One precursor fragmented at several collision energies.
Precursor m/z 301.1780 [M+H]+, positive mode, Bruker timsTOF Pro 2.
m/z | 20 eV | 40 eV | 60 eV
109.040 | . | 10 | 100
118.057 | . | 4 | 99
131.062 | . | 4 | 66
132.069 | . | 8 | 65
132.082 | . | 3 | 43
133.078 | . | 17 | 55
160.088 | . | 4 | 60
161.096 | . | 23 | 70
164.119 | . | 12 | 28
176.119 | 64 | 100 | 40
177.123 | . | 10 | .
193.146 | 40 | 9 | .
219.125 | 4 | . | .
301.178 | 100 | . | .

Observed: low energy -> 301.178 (C15H21N6O+) base peak; high energy -> 109.040 (C5H5N2O+) base peak.
What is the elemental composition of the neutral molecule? C15H20N6O. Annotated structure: Cc1[nH]ncc1C(=O)N1CCCC1c1ccc(N(C)C)nn1.
